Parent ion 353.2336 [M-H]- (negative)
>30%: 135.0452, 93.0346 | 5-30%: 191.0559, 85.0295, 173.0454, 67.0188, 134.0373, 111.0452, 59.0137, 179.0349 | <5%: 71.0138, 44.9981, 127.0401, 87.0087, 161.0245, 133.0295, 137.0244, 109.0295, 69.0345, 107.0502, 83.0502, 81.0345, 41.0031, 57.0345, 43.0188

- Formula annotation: C20H34O5
- Determine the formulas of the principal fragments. 135.0452 C8H7O2-, 93.0346 C6H5O-, 85.0295 C4H5O2-
- Which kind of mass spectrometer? Orbitrap ID-X
- CE: 60% (normalized)
